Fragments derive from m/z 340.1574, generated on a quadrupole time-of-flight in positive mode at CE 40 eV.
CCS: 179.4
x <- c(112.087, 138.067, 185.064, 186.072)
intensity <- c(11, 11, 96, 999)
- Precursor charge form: [M+H]+
- How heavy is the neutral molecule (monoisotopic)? 339.1495
- Ion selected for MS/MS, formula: C18H19FN5O+
- Identify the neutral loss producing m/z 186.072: C6H10N4O
- Formula: C18H18FN5O
- How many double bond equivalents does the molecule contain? 12
- Best-matching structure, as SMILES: Cc1nn(C)cc1NC(=O)NC(c1cccc(F)c1)c1ccccn1
- Substance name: 3-(1,3-dimethyl-1H-pyrazol-4-yl)-1-[(3-fluorophenyl)(pyridin-2-yl)methyl]urea
